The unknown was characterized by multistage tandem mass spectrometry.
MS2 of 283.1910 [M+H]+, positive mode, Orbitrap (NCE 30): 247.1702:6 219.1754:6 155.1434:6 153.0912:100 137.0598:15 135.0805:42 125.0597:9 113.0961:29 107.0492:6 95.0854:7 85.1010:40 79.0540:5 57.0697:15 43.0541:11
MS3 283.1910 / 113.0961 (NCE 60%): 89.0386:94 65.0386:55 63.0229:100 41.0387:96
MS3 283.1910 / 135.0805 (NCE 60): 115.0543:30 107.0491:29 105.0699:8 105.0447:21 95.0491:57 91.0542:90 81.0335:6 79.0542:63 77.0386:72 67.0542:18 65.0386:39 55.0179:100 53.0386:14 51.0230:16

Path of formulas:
C16H27O4+, minus C9H14O3 gives C7H13O+
C16H27O4+, minus C7H16O3 gives C9H11O+
formula	C16H26O4
class	Organoheterocyclic compounds > Benzopyrans
np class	Polyketides > Meroterpenoids
smiles	CCCCCCC(O)C1CCC2=C(O1)C(O)CCC2=O
name	Koninginin E
main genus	Hypocrea
